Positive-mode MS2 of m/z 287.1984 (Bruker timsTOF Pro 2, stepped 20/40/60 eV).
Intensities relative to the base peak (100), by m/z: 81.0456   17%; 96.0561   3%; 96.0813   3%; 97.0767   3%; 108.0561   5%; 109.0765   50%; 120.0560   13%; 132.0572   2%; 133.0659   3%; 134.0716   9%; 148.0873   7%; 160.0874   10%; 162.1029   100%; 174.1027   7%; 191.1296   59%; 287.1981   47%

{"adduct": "[M+H]+", "formula": "C15H22N6", "groups": "secondary amine; aniline nitrogen; pyrrolidine; imidazole", "smiles": "CCn1ccnc1CNCC1CCCN1c1cccnn1", "name": "[(1-ethyl-1H-imidazol-2-yl)methyl]({[1-(pyridazin-3-yl)pyrrolidin-2-yl]methyl})amine"}
